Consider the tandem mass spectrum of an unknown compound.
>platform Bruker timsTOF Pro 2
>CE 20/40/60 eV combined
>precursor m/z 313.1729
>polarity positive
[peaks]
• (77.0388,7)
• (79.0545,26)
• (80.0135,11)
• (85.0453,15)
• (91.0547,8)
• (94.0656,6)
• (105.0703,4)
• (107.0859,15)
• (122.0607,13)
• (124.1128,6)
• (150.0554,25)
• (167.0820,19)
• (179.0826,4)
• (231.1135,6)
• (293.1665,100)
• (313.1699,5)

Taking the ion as [M+H]+, the neutral mass is 313.1729 - 1.0073 = 312.1656 Da.
Within 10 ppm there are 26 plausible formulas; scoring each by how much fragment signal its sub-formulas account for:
C18H26ClFO 0.0 ppm, 66%
C9H22F2N8S 0.0 ppm, 67%
C17H26FO2P +0.6 ppm, 66%
C16H22F2N2O2 +2.2 ppm, 98%
C19H21FN2O +5.9 ppm, 79%
With C16H22F2N2O2, the peak at m/z 150.0554 becomes C8H8NO2+; with C19H21FN2O it stays unassigned.
Most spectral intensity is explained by C16H22F2N2O2; it sits at +2.2 ppm with RDBE 6.
Proposed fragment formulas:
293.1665 C16H22FN2O2+, loss of hydrogen fluoride (FH)
167.0820 C8H11N2O2+, loss of C8H12F2
150.0554 C8H8NO2+, loss of C8H15F2N
107.0859 C8H11+, loss of C8H12F2N2O2
79.0545 C6H7+, loss of C10H16F2N2O2
Substructure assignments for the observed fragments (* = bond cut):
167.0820 *NC(=O)c1onc2c1CCCC2
150.0554 *C(=O)c1onc2c1CCCC2
The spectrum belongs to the C16H22F2N2O2 compound C(=O)(NCCC1CCC(F)(F)CC1)c1onc2c1CCCC2.
